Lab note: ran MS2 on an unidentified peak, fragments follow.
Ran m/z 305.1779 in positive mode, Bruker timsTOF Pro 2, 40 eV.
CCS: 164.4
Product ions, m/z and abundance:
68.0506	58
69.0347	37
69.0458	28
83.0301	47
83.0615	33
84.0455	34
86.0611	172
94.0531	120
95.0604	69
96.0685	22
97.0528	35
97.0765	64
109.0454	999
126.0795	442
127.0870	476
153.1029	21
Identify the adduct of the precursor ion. [M+H]+
Neutral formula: C16H21FN4O
Please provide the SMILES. CC(CCc1ccccc1F)NC1COCC1n1ccnn1
